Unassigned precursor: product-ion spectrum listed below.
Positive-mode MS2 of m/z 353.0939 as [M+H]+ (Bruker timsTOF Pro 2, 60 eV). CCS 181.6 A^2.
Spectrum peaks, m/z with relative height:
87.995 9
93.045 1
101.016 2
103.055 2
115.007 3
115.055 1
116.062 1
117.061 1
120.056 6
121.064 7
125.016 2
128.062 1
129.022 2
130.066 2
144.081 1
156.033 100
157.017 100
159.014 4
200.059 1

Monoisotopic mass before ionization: 352.0858
Which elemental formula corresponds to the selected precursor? C16H19Cl2N4O+
What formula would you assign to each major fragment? 157.017 C6H6ClN2O+; 156.033 C6H7ClN3+; 120.056 C6H6N3+
Annotation, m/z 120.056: C6H6N3+
Which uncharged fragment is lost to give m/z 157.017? C10H13ClN2
Diagnostic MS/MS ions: 125.016 = chlorobenzyl
Determine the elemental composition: C16H18Cl2N4O
Calculate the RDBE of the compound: 9
Which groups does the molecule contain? amide, secondary amine, benzene ring, piperazine, pyrazole, aryl chloride
Which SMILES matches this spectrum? Cc1c(Cl)c(C(=O)N2CCNCC2c2cccc(Cl)c2)nn1C
Name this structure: 1-(4-chloro-1,5-dimethyl-1H-pyrazole-3-carbonyl)-2-(3-chlorophenyl)piperazine
